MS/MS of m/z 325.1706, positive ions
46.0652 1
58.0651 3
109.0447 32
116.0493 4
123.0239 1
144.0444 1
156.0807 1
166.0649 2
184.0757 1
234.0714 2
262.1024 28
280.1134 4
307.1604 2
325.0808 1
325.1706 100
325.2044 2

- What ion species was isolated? [M+H]+
- Molecular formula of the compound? C20H21FN2O
- What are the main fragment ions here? 280.1134 C18H15FNO+; 262.1024 C18H13FN+; 116.0493 C8H6N+; 109.0447 C7H6F+
- Identify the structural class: Benzene and substituted derivatives / Phenylbutylamines
- Detected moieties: tertiary amine; nitrile; benzene ring; aryl fluoride
- Common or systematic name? Escitalopram
- Please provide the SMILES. CN(C)CCCC1(c2ccc(F)cc2)OCc2cc(C#N)ccc21
- Which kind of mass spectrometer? Orbitrap ID-X
- Collision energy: 20% (normalized)
